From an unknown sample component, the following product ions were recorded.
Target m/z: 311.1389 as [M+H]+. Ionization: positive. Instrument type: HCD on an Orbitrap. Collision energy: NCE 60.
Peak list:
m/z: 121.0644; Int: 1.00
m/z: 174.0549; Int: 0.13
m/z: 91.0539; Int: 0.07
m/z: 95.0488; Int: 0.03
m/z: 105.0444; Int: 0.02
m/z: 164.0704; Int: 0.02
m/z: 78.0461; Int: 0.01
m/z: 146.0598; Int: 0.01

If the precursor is [M+H]+, then M = 311.1389 - 1.0073 = 310.1316 Da.
20 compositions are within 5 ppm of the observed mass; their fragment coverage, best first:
C18H18N2O3 -0.4 ppm, 100%
C13H19ClN6O +2.4 ppm, 100%
C12H19N6O2P +2.9 ppm, 100%
C15H19FN2O4 -4.1 ppm, 100%
Candidate C18H18N2O3 preferred (-0.4 ppm, RDBE 11); candidates such as C13H19ClN6O achieve the same coverage only with more heteroatom kinds.
Working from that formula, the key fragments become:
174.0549 C10H8NO2+, loss of C8H11NO
121.0644 C8H9O+, loss of C10H10N2O2; methoxybenzyl
95.0488 C6H7O+, loss of C12H12N2O2
91.0539 C7H7+, loss of C11H12N2O3; benzyl/tropylium
Substructure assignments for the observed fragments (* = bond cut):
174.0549 *C(=O)c1ccc2c(c1)CC(=O)N2C
121.0644 *Cc1ccc(OC)cc1
95.0488 *Oc1ccc(*)cc1
91.0539 *Cc1ccc(*)cc1
Best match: N-[(4-METHOXYPHENYL)METHYL]-1-METHYL-2-OXO-2,3-DIHYDRO-1H-INDOLE-5-CARBOXAMIDE (C18H18N2O3), SMILES c1(OC)ccc(CNC(=O)c2ccc3c(c2)CC(=O)N3C)cc1
What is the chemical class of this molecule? Organoheterocyclic compounds > Indoles and derivatives
